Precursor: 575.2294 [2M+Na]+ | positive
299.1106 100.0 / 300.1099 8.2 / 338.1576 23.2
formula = C11H15F3N4O
instrument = Bruker timsTOF Pro 2
collision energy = 60 eV
ccs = 238.9
